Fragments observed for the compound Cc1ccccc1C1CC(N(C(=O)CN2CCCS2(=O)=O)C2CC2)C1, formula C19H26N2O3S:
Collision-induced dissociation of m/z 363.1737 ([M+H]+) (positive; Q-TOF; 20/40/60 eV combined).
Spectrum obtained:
> 30 %: 105.071 [C8H9+] / 134.028 [C4H8NO2S+] / 145.102 [C11H13+]
5–30 %: 117.071 [C9H9+] / 129.070 [C10H9+] / 130.078 [C10H10+] / 219.080 [C8H15N2O3S+] / 363.174 [C19H27N2O3S+]
